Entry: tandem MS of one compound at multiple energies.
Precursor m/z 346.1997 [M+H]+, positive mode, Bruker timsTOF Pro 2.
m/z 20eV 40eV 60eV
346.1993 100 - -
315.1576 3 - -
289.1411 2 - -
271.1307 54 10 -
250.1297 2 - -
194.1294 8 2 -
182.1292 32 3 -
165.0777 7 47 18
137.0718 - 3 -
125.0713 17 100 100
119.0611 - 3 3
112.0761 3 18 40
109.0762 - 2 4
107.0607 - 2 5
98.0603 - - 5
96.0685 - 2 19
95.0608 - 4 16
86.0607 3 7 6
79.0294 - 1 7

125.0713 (C6H9N2O+) becomes the base peak at high energy, while 346.1993 (C16H24N7O2+) holds that role at low energy.
{"fragments": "271.1307 C13H15N6O+, 182.1292 C9H16N3O+, 165.0777 C7H9N4O+, 125.0713 C6H9N2O+, 112.0761 C6H10NO+, 96.0685 C5H8N2+, 95.0608 C5H7N2+", "formula": "C16H23N7O2", "smiles": "CNC(=O)c1ccc(NCC2OCCN(C)C2c2ccnn2C)nn1"}
